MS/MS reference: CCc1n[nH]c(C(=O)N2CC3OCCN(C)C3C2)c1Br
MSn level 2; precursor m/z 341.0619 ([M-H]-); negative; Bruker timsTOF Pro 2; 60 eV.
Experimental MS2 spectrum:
mass/charge | 78.919 | 117.930 | 172.972
rel_int | 100 | 6 | 40
ion | Br- | - | C5H6BrN2-
